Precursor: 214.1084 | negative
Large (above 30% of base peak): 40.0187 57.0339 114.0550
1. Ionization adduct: [M-H]-
2. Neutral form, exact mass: 215.1158
3. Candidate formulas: C10H17NO4 (-0.4 ppm)
4. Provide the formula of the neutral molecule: C10H17NO4
5. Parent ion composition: C10H16NO4-
6. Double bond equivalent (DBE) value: 3
7. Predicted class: Carboxylic acids and derivatives / Amino acids, peptides, and analogues
8. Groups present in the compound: carboxylic acid, carbamate, pyrrolidine
9. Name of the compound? N-Boc-D-proline
10. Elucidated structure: CC(C)(C)OC(=O)N1CCCC1C(=O)O
11. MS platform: Orbitrap ID-X
12. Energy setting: NCE 60%
